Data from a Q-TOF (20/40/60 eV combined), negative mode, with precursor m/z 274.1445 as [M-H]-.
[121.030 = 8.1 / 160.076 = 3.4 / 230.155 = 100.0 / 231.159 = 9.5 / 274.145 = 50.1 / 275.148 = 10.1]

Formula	C16H21NO3
Precursor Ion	C16H20NO3-
Fragments	230.155 C15H20NO-, 160.076 C10H10NO-, 121.030 C7H5O2-
Neutral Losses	CO2 (carbon dioxide) to 230.155
Groups	carboxylic acid, amide, benzene ring
Smiles	CC(C)C(C)N(C(=O)c1cccc(C(=O)O)c1)C1CC1
